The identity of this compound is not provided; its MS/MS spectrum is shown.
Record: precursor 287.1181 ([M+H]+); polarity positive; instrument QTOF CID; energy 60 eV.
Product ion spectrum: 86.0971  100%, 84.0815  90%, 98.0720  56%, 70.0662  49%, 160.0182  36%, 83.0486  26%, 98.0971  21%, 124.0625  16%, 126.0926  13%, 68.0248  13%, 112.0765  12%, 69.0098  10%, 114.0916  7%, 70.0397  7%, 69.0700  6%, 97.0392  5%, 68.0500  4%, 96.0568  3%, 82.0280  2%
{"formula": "C11H18N4O3S", "groups": "amide; piperidine", "smiles": "CCc1nnc(S(=O)(=O)CC(=O)N2CCCCC2)[nH]1"}
